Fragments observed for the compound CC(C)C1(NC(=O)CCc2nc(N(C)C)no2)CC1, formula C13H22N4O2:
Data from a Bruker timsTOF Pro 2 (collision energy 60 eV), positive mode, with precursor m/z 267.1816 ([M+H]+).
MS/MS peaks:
#Product m/z	Height	ion
70.0649	52	C4H8N+
71.0606	62	C3H7N2+
71.0728	39	C4H9N+
80.0132	27	C4H2NO+
83.0856	47	C6H11+
85.0880	31	C5H11N+
86.0709	24	C3H8N3+
100.1122	100	C6H14N+
Ion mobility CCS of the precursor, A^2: 164.8
